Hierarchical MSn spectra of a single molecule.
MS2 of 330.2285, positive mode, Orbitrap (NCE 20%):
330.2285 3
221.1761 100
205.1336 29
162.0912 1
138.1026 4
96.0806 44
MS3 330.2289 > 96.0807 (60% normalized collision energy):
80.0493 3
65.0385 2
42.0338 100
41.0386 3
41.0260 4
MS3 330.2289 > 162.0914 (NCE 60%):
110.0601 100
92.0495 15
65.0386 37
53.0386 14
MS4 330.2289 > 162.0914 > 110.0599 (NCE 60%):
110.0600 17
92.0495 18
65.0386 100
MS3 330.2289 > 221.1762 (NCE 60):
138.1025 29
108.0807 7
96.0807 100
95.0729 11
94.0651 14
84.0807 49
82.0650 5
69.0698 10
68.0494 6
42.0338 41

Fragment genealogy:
C18H28N5O+ -(C12H18N4O)-> C6H10N+
C18H28N5O+ -(C8H16N4)-> C10H12NO+ -(C4H4)-> C6H8NO+
C18H28N5O+ -(C6H7NO)-> C12H21N4+
- Which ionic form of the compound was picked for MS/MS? [M+H]+
- Formula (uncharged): C18H27N5O
- Molecular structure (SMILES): Cc1cccnc1OC1CCN(Cc2nnc(C(C)C)n2C)CC1
